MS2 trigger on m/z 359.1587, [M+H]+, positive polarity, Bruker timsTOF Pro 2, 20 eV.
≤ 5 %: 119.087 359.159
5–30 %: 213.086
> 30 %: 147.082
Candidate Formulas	C17H21F3N2O3 (+2.8 ppm), C14H30O6S2 (+8.5 ppm), C17H27FN2OS2 (-9.7 ppm); 73 CHNOPSFCl formulas within 10 ppm
Formula	C17H21F3N2O3
Fragments	213.086 C7H12F3N2O2+
Rdbe	7
Smiles	c1ccc(C)c2c1C(NC(=O)N1CCOC(C(F)(F)F)C1C)CCO2
